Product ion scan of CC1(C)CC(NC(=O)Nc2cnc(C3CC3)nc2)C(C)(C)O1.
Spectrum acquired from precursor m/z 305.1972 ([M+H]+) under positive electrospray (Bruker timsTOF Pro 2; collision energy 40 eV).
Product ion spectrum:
```
107.0611; 2 = C6H7N2+
108.0560; 14 = C5H6N3+
109.0764; 4 = C6H9N2+
134.0355; 13 = C6H4N3O+
136.0875; 21 = C7H10N3+
162.0668; 100 = C8H8N3O+
```
